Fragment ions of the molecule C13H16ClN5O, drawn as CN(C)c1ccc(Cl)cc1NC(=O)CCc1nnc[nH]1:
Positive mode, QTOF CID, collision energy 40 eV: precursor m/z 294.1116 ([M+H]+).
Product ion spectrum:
# BIG PEAKS
96.0564, 124.0512, 156.0457
# MID-SIZE PEAKS
141.0221, 171.0694
# SMALL PEAKS
153.0219, 193.0538
